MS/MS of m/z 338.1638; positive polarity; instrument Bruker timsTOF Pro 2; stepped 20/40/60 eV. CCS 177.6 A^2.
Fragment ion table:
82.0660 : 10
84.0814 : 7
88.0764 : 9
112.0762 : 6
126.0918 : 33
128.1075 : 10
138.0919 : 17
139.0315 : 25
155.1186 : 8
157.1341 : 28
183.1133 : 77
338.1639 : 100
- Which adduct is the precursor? [M+H]+
- Assigned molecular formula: C17H24ClN3O2
- Structure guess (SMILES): Cc1ccc(Cl)cc1CNC(=O)N1CCC2OCCN(C)C2C1
